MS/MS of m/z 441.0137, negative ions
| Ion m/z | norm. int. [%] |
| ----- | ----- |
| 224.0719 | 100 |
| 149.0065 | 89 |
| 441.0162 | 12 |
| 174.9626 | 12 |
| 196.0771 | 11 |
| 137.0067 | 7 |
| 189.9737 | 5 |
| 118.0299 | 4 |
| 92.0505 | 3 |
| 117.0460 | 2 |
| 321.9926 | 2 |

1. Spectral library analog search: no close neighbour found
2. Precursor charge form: [M-H]-
3. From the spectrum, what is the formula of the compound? C21H15ClN2O3S2
4. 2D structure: S(=O)(=O)(N=C1SC(c2ccccc2)C(=O)N1c1ccccc1)c1ccc(Cl)cc1
5. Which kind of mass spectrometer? Orbitrap ID-X
6. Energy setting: NCE 20/30/60 merged
